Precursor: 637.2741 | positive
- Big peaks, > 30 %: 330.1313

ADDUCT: [2M+Na]+
NEUTRAL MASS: 307.1420
FORMULA: C16H21NO5
INSTRUMENT: Bruker timsTOF Pro 2
COLLISION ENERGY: 20/40/60 eV combined
CCS: 244.0
